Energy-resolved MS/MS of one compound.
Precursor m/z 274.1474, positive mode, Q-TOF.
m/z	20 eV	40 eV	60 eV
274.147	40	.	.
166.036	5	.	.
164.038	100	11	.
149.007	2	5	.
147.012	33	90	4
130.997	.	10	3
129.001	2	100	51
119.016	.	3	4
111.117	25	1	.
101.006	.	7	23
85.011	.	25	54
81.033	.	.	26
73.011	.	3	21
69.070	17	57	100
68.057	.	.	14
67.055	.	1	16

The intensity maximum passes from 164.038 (C5H10NO3S+) at low energy to 69.070 (C5H9+) at high energy.
{"adduct": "[M+H]+", "formula": "C13H23NO3S", "smiles": "O=C(NC1CCCCCCC1)C1CCS(=O)(=O)C1"}
